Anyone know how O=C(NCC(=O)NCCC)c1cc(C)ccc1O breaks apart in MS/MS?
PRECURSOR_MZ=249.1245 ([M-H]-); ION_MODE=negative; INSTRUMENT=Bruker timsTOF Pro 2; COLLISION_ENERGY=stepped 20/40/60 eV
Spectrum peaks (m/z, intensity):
74.025:8 77.040:2 105.035:5 106.042:4 107.050:40 115.088:8 116.051:9 118.066:5 132.045:6 135.045:4 141.067:3 146.061:4 164.072:12 190.051:2 192.103:23 249.125:100
Collision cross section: 160.3
